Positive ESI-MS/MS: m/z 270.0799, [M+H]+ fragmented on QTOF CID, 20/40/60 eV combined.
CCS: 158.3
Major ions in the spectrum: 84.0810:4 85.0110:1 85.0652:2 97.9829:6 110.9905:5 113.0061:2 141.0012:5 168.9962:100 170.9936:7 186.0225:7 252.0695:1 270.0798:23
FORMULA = C12H15NO4S
SMILES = COC(=O)c1ccc(C(=O)NC2CCOC2C)s1
NAME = methyl 5-[(2-methyloxolan-3-yl)carbamoyl]thiophene-2-carboxylate
